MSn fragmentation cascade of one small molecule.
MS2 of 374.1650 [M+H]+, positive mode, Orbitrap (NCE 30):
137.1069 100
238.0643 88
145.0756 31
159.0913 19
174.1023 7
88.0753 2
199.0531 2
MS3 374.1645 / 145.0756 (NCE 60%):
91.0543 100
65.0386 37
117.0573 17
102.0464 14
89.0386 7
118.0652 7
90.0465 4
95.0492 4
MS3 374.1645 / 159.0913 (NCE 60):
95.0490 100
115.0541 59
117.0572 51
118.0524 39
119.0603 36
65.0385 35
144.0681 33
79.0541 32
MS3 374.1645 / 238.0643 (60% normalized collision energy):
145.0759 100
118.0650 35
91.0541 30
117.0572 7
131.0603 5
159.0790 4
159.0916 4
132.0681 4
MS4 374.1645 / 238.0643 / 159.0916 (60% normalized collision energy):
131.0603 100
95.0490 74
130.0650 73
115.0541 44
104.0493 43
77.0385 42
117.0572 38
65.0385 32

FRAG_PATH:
C18H24N5O2S+, minus C9H15N3O2S gives C9H9N2+
C18H24N5O2S+, minus C8H13N3O2S gives C10H11N2+
C18H24N5O2S+, minus C8H12N2 gives C10H12N3O2S+, minus HNO2S gives C10H11N2+
formula	C18H23N5O2S
smiles	Cn1nc2c(c1S(=O)(=O)NCCc1nn(C)c3ccccc13)CCCC2
